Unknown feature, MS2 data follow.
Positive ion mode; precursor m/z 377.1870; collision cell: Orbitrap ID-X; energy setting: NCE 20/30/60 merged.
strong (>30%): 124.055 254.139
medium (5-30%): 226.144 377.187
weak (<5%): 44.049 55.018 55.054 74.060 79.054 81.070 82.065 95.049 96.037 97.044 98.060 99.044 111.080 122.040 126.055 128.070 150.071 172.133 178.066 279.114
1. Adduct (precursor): [M+H]+
2. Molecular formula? C20H25FN2O4
3. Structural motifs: amide; lactam; benzene ring; aryl fluoride
4. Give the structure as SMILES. O=C(C1CC(=O)N(c2ccc(F)cc2)C1)N1CCOCC2(CCOCC2)C1
